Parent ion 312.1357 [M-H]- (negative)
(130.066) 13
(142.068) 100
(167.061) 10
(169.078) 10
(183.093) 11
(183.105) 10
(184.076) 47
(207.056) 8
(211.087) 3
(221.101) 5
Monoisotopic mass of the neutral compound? 313.1426. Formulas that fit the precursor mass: C17H19N3O3 (+1.1 ppm), C11H21F2N3O5 (-6.2 ppm), C8H24N7O2PS (-6.4 ppm), C12H25F2N3S2 (-9.0 ppm); 35 CHNOPSFCl formulas within 10 ppm. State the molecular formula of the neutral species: C17H19N3O3. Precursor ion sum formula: C17H18N3O3-. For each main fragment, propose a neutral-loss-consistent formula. 211.087 C13H11N2O-; 207.056 C13H7N2O-; 183.093 C12H11N2-; 169.078 C11H9N2-; 167.061 C11H7N2-; 142.068 C10H8N-; 130.066 C9H8N-. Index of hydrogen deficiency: 10. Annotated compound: N-(4-carbamoyloxan-4-yl)-4-methylquinoline-6-carboxamide. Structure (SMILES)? Cc1ccnc2ccc(C(=O)NC3(C(N)=O)CCOCC3)cc12. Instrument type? Bruker timsTOF Pro 2. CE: 60 eV. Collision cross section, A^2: 178.1.
